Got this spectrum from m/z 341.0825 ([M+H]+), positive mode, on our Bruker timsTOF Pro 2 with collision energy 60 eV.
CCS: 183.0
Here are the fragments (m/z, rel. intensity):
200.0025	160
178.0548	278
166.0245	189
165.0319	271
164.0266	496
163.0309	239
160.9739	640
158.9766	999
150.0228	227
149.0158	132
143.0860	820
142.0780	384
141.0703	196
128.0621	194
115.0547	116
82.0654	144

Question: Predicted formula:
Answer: C16H18Cl2N2O2
Question: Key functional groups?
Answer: amide; benzene ring; aryl chloride
Question: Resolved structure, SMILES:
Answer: CC(=O)NCC(=O)N1CCC(=Cc2cc(Cl)ccc2Cl)CC1
Question: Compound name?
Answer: N-(2-{4-[(2,5-dichlorophenyl)methylidene]piperidin-1-yl}-2-oxoethyl)acetamide
